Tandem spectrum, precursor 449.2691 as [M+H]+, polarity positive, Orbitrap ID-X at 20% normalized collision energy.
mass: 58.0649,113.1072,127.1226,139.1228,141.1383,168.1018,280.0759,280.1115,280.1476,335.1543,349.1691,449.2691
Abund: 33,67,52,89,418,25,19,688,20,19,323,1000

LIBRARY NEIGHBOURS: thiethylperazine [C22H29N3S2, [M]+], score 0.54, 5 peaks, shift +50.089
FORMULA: C22H36N6O2S
FRAGMENTS: 349.1691 C17H25N4O2S+; 280.1115 C13H18N3O2S+; 141.1383 C8H17N2+
SMILES: CCOC(=O)c1sc2nc(CN(C)C)nc(N(C)CCCN3CCN(C)CC3)c2c1C
